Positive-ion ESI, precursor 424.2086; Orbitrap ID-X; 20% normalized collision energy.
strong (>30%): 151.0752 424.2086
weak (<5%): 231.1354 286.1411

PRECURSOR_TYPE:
[M+H]+
Neutral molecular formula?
C21H25N7O3
For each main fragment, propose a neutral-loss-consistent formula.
151.0752 C9H11O2+
SMILES:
c1cc(OC)c(OC)cc1CNC(=O)N1CC2CN(c3ccc4nncn4n3)CC2C1
